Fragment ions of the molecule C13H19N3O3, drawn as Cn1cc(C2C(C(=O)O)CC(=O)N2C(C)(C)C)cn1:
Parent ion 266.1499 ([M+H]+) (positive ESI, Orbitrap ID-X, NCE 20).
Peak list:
strong (>30%): 166.0977 [C8H12N3O+] 192.0770 [C9H10N3O2+] 210.0876 [C9H12N3O3+]
medium (5-30%): 121.0762 [C7H9N2+] 164.0821 [C8H10N3O+] 165.0661 [C8H9N2O2+] 193.0610 [C9H9N2O3+] 266.1502 [C13H20N3O3+]
